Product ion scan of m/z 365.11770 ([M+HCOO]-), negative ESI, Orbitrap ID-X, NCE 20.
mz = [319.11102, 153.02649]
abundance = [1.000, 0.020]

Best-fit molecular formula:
C14H14F2N6O
Formula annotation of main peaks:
319.11102 C14H13F2N6O-
Losses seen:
CH2O2 (formic acid from the adduct) to 319.11102
What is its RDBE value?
10
Q: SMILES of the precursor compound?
Cn1ncc2c(NCCO)nc(Nc3ccc(F)c(F)c3)nc21
